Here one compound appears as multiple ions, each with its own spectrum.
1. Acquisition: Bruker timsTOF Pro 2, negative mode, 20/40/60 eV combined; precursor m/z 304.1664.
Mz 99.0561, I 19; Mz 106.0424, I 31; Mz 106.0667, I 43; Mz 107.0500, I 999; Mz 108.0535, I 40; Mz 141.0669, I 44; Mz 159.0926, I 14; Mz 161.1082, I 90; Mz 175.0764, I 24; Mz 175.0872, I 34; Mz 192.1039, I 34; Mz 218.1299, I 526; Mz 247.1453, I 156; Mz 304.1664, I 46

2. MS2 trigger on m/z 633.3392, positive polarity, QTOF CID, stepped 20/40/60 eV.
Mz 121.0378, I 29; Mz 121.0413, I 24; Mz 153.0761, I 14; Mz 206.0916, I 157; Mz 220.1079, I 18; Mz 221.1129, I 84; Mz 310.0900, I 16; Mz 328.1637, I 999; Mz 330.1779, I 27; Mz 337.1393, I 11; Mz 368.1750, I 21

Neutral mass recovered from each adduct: 305.1737 from 304.1664 as [M-H]-; 305.1750 from 633.3392 as [2M+Na]+.
Molecular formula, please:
C16H23N3O3
Note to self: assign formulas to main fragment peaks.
from the [2M+Na]+ precursor, 328.1637 C16H23N3NaO3+
Inferred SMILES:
Cc1ccccc1OC(CC)C(=O)N1CC(NC(=O)NC)C1
